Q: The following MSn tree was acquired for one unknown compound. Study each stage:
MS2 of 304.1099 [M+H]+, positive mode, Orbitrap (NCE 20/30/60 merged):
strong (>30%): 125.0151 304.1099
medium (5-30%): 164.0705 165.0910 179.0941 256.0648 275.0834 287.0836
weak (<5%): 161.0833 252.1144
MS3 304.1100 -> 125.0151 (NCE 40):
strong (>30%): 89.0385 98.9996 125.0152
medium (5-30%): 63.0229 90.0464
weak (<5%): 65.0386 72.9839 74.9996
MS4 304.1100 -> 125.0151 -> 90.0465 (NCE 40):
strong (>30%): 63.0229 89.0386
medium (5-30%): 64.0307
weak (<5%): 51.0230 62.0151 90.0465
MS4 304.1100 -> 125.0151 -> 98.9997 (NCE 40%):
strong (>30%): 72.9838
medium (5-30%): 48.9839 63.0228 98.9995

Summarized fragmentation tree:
C17H19ClNO2+ -(C10H13NO2)-> C7H6Cl+ -(Cl)-> C7H6+
C17H19ClNO2+ -(C10H13NO2)-> C7H6Cl+ -(C2H2)-> C5H4Cl+
Give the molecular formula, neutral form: C17H18ClNO2. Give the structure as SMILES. C1Cc2cc(OC)c(OC)cc2C(c2ccc(Cl)cc2)N1. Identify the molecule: 1-(4-chlorophenyl)-6,7-dimethoxy-1,2,3,4-tetrahydroisoquinoline.
